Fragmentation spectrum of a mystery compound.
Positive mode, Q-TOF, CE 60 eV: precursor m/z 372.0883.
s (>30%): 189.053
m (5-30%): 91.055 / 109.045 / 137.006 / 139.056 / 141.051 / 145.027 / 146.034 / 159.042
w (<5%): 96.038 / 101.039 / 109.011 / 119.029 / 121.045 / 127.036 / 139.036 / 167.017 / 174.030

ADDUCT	[M+H]+
NEUTRAL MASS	371.0803
FORMULA	C17H16F3NO3S
GROUPS	amide; methoxy; benzene ring; thiophene; trifluoromethyl
SMILES	c12sc(C(=O)NCc3ccc(OC)cc3C(F)(F)F)cc1COCC2
